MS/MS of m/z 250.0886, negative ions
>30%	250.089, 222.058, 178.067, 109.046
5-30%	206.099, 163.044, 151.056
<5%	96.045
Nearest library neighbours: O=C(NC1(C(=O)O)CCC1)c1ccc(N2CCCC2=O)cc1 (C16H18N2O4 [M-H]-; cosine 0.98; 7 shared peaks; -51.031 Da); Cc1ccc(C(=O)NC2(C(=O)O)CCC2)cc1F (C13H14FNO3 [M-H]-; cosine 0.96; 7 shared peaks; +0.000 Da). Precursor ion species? [M-H]-. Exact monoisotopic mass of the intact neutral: 251.0958. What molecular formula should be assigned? C13H14FNO3. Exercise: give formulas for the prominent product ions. 222.058 C11H9FNO3-; 206.099 C12H13FNO-; 178.067 C10H9FNO-; 163.044 C9H6FNO-; 109.046 C7H6F-. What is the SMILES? Cc1cc(C(=O)NC2(C(=O)O)CCC2)ccc1F. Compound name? 1-(4-fluoro-3-methylbenzamido)cyclobutane-1-carboxylic acid. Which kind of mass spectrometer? Bruker timsTOF Pro 2. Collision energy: 20/40/60 eV combined.
